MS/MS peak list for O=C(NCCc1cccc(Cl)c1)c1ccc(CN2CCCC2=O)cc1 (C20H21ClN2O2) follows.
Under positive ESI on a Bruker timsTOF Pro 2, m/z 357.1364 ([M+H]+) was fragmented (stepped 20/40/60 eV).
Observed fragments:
mass_to_charge = [70.0654, 77.0387, 79.0544, 89.0387, 90.0465, 91.0541, 98.0604, 103.0544, 106.0654, 118.0416, 119.0732, 134.0606, 139.0314, 174.0917, 202.0867, 215.0626, 244.0894, 272.0842, 357.1371];
relInt = [3, 8, 3, 11, 16, 12, 13, 13, 76, 30, 3, 38, 7, 9, 100, 5, 3, 8, 69];
annotation = ["C4H8N+", "C6H5+", "C6H7+", "C7H5+", "C7H6+", "C7H7+", "C5H8NO+", "C8H7+", "C7H8N+", "", "C8H9N+", "C8H8NO+", "C8H8Cl+", "C11H12NO+", "C12H12NO2+", "", "C15H15ClN+", "C16H15ClNO+", "C20H22ClN2O2+"]
Ion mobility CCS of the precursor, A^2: 190.8
